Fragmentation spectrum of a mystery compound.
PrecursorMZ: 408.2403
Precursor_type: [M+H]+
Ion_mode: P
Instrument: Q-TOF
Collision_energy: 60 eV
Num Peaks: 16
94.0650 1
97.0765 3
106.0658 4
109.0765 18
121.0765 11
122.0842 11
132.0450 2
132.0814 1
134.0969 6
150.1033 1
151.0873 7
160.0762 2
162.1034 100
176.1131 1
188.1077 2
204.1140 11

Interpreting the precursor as [M+H]+ gives M = 408.2403 - 1.0073, i.e. 407.2330 Da.
Accurate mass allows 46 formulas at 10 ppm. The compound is C23H29N5O2 (+2.2 ppm, 12 rings plus double bonds).
Can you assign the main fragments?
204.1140 C11H14N3O+, loss of C12H16N2O
162.1034 C9H12N3+, loss of C14H18N2O2
122.0842 C7H10N2+, loss of C16H20N3O2
121.0765 C7H9N2+, loss of C16H21N3O2
109.0765 C6H9N2+, loss of C17H21N3O2
Annotated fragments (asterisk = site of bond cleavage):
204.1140 *C(=O)CCc1c(C)nn(CCC#N)c1C
162.1034 *Cc1c(C)nn(CCC#N)c1C
The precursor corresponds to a C23H29N5O2 species with structure Cc1nn(CCC#N)c(C)c1CCC(=O)NCCC(=O)N1CCCc2ccccc21.
